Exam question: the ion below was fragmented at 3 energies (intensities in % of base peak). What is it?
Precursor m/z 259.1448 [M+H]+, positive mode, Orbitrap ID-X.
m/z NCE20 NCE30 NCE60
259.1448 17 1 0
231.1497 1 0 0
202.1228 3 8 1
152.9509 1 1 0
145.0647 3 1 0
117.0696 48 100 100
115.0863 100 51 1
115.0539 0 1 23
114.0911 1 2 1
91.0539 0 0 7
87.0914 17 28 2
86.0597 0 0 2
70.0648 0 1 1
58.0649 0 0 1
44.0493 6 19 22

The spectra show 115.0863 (C5H11N2O+) as the strongest signal at low energy, with 117.0696 (C9H9+) taking its place at high energy.
Fragment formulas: 117.0696 C9H9+; 115.0863 C5H11N2O+; 115.0539 C9H7+; 87.0914 C4H11N2+; 44.0493 C2H6N+. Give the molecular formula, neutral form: C15H18N2O2. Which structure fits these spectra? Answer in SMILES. O=C1CN(C(=O)C2Cc3ccccc3C2)CCCN1.
